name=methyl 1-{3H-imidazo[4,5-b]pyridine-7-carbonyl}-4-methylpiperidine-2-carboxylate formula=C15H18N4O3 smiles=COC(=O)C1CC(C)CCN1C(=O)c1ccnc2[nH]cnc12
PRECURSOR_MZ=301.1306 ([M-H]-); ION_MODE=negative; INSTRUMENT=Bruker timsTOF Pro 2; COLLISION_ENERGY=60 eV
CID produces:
117.033 100
118.040 76 C6H4N3-
116.025 30 C6H2N3-
172.051 9 C9H6N3O-
91.030 5
89.014 4
131.048 3
144.057 3
CCS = 182.7
